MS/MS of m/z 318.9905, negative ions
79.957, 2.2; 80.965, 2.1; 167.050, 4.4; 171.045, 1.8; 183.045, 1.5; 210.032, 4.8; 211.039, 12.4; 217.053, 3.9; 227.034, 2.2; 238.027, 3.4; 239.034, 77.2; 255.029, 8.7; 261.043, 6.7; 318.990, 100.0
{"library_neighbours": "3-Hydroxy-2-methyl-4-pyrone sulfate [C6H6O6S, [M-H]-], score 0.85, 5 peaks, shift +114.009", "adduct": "[M-H]-", "formula": "C14H8O7S", "class": "Anthracenes / Anthraquinones", "smiles": "O=C1c2ccccc2C(=O)c2c1cc(S(=O)(=O)O)c(O)c2O", "name": "3-Alizarinsulfonic acid", "instrument": "Orbitrap ID-X", "collision_energy": "merged NCE 20/45/60"}
